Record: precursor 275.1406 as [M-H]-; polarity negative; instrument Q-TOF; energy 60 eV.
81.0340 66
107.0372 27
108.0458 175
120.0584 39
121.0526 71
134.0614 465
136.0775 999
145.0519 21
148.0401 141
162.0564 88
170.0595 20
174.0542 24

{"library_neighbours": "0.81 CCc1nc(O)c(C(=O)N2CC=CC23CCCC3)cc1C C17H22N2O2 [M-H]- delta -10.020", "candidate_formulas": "C15H20N2O3 (+1.8 ppm), C12H21FN2O4 (-2.4 ppm), C13H22F2N2S (+2.5 ppm), C9H21N6O2P (+5.5 ppm); 13 CHNOPSFCl formulas within 10 ppm", "formula": "C15H20N2O3", "fragments": "162.0564 C9H8NO2-; 148.0401 C8H6NO2-; 136.0775 C8H10NO-; 134.0614 C8H8NO-; 121.0526 C7H7NO-; 120.0584 C8H8O-; 108.0458 C6H6NO-; 81.0340 C5H5O-", "smiles": "Cc1ccc(NC(=O)C2CCCCC(=O)N2)c(C)c1O"}
